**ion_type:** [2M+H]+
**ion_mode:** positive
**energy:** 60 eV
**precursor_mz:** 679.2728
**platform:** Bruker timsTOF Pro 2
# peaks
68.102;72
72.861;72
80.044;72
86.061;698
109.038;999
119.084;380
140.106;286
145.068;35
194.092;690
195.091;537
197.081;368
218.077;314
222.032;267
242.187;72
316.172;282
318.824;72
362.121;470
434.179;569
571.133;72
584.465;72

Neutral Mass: 339.1331
Formula: C17H17N5O3
Precursor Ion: C34H35N10O6+
Smiles: n1c(C2COCCN2C(=O)c2cc(C)n[nH]2)noc1-c1ccccc1
